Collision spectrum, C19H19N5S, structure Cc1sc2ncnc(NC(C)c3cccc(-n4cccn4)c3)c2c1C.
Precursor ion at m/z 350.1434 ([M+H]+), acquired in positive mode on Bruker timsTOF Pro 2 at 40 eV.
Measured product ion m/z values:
182.0562  6
180.0597  100
171.0924  90
163.0330  22
156.0687  12
154.0653  3
144.0813  16
143.0736  2
130.0657  8
127.0550  3
117.0700  4
103.0547  5
93.0452  2
Collision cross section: 185.4
